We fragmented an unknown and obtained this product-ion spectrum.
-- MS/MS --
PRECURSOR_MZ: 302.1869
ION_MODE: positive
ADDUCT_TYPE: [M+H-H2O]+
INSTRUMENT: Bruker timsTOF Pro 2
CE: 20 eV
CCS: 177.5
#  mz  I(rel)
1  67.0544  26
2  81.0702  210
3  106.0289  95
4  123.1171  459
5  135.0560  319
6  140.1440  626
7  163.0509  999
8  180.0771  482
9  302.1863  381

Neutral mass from [M+H-H2O]+: 302.1869 + 17.0033 = 319.1902 Da.
Exam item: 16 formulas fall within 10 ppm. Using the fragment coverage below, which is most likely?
C10H25N9OS -0.3 ppm, 87%
C17H25N3O3 +1.9 ppm, 100%
C15H30NO4P -3.3 ppm, 87%
C12H26ClN7O +4.5 ppm, 100%
C11H26N7O2P +5.1 ppm, 100%
Tie-break: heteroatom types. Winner C17H25N3O3 (+1.9 ppm, RDBE 7); runner-up C12H26ClN7O needs more element kinds.
The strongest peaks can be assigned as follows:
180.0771 C8H10N3O2+, loss of C9H14
163.0509 C8H7N2O2+, loss of C9H17N
140.1440 C9H18N+, loss of C8H6N2O2
135.0560 C7H7N2O+, loss of C10H17NO
123.1171 C9H15+, loss of C8H9N3O2
106.0289 C6H4NO+, loss of C11H20N2O
81.0702 C6H9+, loss of C11H15N3O2
So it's CC(O)(CNC(=O)CNC(=O)c1cccnc1)C1CCCCC1, which fits C17H25N3O3.
